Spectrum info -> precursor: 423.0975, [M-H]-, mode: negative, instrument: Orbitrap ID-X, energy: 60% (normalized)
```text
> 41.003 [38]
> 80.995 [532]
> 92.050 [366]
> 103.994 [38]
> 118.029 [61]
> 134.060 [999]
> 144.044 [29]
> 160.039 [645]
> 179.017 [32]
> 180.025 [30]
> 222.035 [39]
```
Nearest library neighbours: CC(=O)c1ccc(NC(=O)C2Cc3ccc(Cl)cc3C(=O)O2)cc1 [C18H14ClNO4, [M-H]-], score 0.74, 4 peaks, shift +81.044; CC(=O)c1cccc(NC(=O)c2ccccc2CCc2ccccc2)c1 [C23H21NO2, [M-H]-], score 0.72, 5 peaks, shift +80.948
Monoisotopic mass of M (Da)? 424.1046
Molecular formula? C20H16F4N2O4
Which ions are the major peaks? 118.029 C2H4F4N-, 41.003 C2HO-
Total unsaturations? 12
Q: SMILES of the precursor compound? CC(=O)c1ccc(NC(=O)C(F)(F)C(F)(F)C(=O)Nc2ccc(C(C)=O)cc2)cc1
